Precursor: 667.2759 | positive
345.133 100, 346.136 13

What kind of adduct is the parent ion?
[2M+Na]+
Monoisotopic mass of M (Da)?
322.1430
So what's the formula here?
C18H18N4O2
Fragment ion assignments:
345.133 C18H18N4NaO2+
Instrument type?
Bruker timsTOF Pro 2
CE:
40 eV
CCS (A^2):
247.8
